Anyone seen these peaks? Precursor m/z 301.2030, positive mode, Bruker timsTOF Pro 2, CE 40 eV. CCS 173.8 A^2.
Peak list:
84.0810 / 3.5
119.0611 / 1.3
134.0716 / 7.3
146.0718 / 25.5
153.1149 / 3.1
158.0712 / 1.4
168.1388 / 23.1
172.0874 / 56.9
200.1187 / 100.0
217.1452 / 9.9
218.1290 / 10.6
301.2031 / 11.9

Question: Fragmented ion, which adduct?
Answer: [M+H]+
Question: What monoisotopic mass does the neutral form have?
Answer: 300.1950
Question: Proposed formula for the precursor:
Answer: C17H25N4O+
Question: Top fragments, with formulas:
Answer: 217.1452 C12H17N4+, 200.1187 C12H14N3+, 172.0874 C10H10N3+, 168.1388 C10H18NO+, 146.0718 C8H8N3+
Question: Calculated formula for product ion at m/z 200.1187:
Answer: C12H14N3+
Question: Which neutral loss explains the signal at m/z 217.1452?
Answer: C5H8O
Question: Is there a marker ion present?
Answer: 84.0810 = tetrahydropyridinium (piperidine type)
Question: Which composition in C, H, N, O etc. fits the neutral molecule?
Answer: C17H24N4O
Question: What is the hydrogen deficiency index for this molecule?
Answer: 8
Question: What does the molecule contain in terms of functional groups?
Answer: amide; aniline nitrogen; benzene ring; piperidine; imidazole
Question: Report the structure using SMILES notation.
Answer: CC(C)(C)C(=O)NC1CCCN(c2nc3ccccc3[nH]2)C1
